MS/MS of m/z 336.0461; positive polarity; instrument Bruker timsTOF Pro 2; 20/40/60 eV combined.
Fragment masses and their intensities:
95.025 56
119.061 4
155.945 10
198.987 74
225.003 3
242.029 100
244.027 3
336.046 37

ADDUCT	[M+H]+
FORMULA	C13H14BrN5O
SMILES	O=C(c1cn[nH]c1)N1CCN(c2ccc(Br)cn2)CC1
